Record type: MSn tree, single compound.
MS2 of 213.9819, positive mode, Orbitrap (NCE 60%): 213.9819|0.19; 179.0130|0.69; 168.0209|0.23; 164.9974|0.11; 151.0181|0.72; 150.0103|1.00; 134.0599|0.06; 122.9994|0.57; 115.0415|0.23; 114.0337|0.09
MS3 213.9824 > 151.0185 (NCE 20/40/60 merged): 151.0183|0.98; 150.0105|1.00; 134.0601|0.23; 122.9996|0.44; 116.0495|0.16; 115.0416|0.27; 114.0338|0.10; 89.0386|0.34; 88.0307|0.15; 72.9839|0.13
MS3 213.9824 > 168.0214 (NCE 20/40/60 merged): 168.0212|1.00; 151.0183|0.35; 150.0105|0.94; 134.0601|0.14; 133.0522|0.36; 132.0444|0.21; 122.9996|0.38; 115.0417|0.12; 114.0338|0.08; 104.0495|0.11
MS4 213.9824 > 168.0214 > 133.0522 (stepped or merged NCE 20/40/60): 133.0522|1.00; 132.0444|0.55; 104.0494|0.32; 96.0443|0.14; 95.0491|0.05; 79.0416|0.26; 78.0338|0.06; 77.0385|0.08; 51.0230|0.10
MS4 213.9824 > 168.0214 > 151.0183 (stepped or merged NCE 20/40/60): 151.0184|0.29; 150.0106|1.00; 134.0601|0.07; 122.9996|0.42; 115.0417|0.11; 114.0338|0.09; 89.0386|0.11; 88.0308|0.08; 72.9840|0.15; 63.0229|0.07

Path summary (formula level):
C9H6Cl2NO+ -(CClO)-> C8H6ClN+
What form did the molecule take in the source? [M+H]+
Formula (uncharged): C9H5Cl2NO
Compound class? Organoheterocyclic compounds > Quinolines and derivatives > Haloquinolines
Molecular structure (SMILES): Oc1c(Cl)cc(Cl)c2cccnc12
Name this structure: chloroxine
